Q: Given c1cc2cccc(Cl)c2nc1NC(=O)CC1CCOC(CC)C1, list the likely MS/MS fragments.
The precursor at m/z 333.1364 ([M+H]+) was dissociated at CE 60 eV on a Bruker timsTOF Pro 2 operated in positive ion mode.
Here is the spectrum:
MID [5-30%] at m/z 116.050 [C8H6N+], 126.034 [C9H4N+], 127.042 [C9H5N+], 143.061 [C9H7N2+].
HIGH [above 30% of base peak] at m/z 162.011 [C9H5ClN+], 179.037 [C9H8ClN2+].
CCS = 182.4
